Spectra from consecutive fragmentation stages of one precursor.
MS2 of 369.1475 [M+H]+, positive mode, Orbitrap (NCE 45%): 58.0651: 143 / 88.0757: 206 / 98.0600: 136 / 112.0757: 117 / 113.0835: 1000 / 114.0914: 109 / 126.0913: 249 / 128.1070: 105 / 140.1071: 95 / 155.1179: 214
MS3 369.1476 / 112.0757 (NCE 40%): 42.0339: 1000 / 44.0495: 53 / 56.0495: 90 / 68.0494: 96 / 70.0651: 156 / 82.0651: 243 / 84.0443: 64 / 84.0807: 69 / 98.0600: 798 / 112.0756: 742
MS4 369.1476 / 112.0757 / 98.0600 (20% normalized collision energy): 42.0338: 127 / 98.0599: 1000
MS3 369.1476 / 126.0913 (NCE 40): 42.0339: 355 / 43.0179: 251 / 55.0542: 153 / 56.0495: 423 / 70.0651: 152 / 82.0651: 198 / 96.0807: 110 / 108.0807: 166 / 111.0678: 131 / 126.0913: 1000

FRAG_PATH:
C17H25N2O5S+, minus C11H15NO4S gives C6H10NO+, minus CH2 gives C5H8NO+
C17H25N2O5S+, minus C10H13NO4S gives C7H12NO+
Formula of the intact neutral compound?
C17H24N2O5S
Enter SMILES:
c1c(S(=O)(=O)N2CCC3OCCN(C)C3C2)cc(C)c(C)c1C(=O)O
